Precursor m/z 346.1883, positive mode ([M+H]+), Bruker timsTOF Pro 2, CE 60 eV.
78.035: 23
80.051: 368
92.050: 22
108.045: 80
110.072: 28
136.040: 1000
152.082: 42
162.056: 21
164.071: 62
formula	C17H23N5O3
fragments	164.071 C9H10NO2+, 152.082 C7H10N3O+, 136.040 C7H6NO2+, 108.045 C6H6NO+, 80.051 C5H6N+
name	2-ethoxy-N,4-dimethyl-N-{[(2S,3S)-3-(1H-1,2,4-triazol-5-yl)oxolan-2-yl]methyl}pyridine-3-carboxamide
smiles	CCOc1nccc(C)c1C(=O)N(C)CC1OCCC1c1ncn[nH]1
